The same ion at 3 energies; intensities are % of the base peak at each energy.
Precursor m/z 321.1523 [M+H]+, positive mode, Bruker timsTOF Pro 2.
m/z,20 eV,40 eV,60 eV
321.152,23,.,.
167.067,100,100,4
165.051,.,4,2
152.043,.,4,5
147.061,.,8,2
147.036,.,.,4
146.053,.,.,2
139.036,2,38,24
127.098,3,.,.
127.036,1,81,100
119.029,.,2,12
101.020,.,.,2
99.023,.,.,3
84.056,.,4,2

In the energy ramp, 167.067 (C10H9F2+) starts as the base peak and 127.036 (C7H5F2+) ends as it.
Which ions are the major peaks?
167.067 C10H9F2+; 139.036 C8H5F2+; 127.036 C7H5F2+; 119.029 C8H4F+
Elemental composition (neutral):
C16H18F2N4O
Report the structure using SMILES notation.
C(=O)(N(C)Cc1ncnn1C)C1(c2ccc(F)cc2F)CCC1
